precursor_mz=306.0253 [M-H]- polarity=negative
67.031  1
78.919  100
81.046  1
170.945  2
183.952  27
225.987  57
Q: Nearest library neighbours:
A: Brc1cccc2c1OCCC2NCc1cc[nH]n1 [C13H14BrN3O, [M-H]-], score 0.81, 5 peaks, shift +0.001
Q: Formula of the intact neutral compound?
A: C13H14BrN3O
Q: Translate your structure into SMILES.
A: Brc1ccc2c(c1)CN(Cc1c[nH]cn1)CCO2
Q: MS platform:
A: Bruker timsTOF Pro 2
Q: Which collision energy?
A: 40 eV
Q: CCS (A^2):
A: 164.1
